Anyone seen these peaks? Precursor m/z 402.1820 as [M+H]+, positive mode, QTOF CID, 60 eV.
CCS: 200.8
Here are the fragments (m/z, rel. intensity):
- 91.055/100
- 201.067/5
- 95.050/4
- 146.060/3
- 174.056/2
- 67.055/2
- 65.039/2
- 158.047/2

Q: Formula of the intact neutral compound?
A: C24H23N3O3
Q: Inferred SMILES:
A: COc1ccc(-c2nn(Cc3ccccc3)cc2C(=O)NCCc2ccco2)cc1
